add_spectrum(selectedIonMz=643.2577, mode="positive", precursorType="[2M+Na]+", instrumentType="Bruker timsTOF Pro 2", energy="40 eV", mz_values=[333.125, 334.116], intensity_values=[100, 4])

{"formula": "C15H22N2O3S", "precursor_ion": "C30H44N4NaO6S2+"}
